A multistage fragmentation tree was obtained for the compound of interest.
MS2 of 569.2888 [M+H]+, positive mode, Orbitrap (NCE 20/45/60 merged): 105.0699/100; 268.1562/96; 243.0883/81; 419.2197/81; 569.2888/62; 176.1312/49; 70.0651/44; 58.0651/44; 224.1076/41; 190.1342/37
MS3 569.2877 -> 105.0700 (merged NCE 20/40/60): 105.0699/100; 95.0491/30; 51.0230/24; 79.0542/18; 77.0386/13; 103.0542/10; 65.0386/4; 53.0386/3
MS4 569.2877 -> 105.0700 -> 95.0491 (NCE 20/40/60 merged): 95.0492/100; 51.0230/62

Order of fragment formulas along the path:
C32H37N6O4+ -(C24H28N6O4)-> C8H9+
Q: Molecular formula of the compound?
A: C32H36N6O4
Q: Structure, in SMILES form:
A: COc1ccc(N(C(=O)Oc2c(C)cccc2C)c2ccnc(Nc3ccc(N4CCN(C)CC4)cc3)n2)c(OC)c1
Q: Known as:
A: WH-4-023
